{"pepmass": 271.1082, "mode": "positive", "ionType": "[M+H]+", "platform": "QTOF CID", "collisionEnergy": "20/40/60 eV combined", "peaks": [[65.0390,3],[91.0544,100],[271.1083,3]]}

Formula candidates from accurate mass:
C15H14N2O3 (+1.8 ppm), C11H18F3O2P (+4.7 ppm), C10H15ClN6O (+4.9 ppm); 29 CHNOPSFCl formulas within 10 ppm
What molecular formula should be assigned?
C15H14N2O3
Which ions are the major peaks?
91.0544 C7H7+
Resolved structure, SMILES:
CC(=Cc1cccc(OCC(=O)O)c1)c1cnccn1
